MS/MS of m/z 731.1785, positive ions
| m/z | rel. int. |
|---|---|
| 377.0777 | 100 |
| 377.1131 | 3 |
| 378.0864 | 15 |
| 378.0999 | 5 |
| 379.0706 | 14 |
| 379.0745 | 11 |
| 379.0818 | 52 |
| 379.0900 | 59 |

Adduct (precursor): [2M+Na]+. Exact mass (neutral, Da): 354.0943. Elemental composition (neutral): C16H23BrN2O2. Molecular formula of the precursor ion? C32H46Br2N4NaO4+. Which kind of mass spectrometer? Bruker timsTOF Pro 2. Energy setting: 20 eV. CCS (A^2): 257.4.
